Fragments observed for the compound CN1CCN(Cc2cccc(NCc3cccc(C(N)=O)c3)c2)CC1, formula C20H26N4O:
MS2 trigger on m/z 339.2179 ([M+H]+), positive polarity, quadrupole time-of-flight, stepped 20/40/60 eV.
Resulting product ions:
BIG PEAKS [> 30 %]: 339.2186, 239.1189
MID-SIZE PEAKS [5–30 %]: 222.0923, 196.1128, 195.0907, 194.0973, 193.0890, 180.0821
SMALL PEAKS [≤ 5 %]: 211.0996, 181.0890, 167.0832, 154.0767, 153.0698, 99.0927, 91.0549
